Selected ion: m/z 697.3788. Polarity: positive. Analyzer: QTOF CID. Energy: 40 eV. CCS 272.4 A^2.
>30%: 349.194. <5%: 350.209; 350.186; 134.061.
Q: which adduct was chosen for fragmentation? [2M+H]+
Based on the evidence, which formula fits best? C19H28N2O2S
Formula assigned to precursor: C38H57N4O4S2+
Fragmentation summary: 349.194 C19H29N2O2S+
Q: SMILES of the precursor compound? OCC1CCN(Cc2ccc(C(=O)NCC3CCCS3)cc2)CC1
